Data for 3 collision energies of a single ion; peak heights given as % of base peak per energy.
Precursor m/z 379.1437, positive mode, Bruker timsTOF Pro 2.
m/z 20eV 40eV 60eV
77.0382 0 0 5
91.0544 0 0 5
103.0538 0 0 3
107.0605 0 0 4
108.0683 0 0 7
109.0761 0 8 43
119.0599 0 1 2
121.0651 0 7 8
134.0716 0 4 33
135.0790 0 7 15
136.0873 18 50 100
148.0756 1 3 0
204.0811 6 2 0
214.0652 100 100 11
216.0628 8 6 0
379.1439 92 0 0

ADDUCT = [M+H]+
FRAGMENTS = 136.0873 C7H10N3+, 134.0716 C7H8N3+, 109.0761 C6H9N2+
FORMULA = C17H22N4O4S
SMILES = Cn1ncc2c1CCN(S(C)(=O)=O)C2C(=O)NCCc1cccc(O)c1
